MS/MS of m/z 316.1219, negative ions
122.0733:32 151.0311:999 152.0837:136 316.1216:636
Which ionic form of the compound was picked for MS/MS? [M-H]-
Based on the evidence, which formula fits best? C15H16FN5O2
Structural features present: benzene ring, aryl fluoride
Assigned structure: N(CC1CCOC1c1nnc(C)[nH]1)c1nc2c(F)cccc2o1
Instrument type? Bruker timsTOF Pro 2
Which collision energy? stepped 20/40/60 eV
CCS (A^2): 186.1
